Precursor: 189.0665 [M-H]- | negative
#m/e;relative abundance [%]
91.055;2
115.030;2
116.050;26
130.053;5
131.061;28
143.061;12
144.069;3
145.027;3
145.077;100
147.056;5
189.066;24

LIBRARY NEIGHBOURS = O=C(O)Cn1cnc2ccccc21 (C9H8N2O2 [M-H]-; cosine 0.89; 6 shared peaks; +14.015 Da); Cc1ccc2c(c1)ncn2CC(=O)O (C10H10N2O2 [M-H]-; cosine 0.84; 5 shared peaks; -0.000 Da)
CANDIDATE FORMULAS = C5H11ClN6 (+2.1 ppm), C10H10N2O2 (-2.4 ppm), C5H10F4N2O (+4.5 ppm)
FORMULA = C10H10N2O2
SMILES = Cc1ccc2ncn(CC(=O)O)c2c1
INSTRUMENT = Orbitrap ID-X, MSn scans merged into one pseudo-MS2
COLLISION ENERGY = stepped or merged NCE 15/20/40/60
